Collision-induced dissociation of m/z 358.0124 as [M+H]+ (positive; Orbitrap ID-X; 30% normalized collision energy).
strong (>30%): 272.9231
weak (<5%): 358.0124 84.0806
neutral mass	357.0048
formula	C14H16INS
neutral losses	C5H11N (piperidine) to 272.9231
smiles	Ic1ccc2scc(CN3CCCCC3)c2c1
